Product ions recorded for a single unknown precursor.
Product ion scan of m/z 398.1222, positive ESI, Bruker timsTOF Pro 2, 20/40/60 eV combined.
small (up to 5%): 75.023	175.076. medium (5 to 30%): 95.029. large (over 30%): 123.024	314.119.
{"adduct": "[M+H]+", "formula": "C22H20FNO3S", "smiles": "COc1cc2c(cc1OC)C(c1cccs1)N(C(=O)c1ccc(F)cc1)CC2"}
